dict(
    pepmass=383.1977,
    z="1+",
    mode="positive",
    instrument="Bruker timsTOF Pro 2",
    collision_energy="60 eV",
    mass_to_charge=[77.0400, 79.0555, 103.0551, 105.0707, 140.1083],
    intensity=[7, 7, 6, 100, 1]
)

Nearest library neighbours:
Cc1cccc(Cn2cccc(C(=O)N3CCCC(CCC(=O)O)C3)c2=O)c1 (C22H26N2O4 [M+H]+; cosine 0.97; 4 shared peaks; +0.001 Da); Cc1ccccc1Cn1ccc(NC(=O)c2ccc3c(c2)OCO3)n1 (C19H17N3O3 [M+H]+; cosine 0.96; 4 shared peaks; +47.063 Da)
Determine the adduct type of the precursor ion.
[M+H]+
What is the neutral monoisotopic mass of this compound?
382.1893
Candidate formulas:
C22H26N2O4 (+3.1 ppm), C14H31ClN6O2S (-3.5 ppm), C12H27ClF4N6O (+8.7 ppm); 70 CHNOPSFCl formulas within 10 ppm
Molecular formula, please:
C22H26N2O4
Annotate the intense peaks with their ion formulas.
105.0707 C8H9+, 79.0555 C6H7+, 77.0400 C6H5+
Write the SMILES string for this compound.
Cc1cccc(Cn2cccc(C(=O)N3CCCCC3CCC(=O)O)c2=O)c1
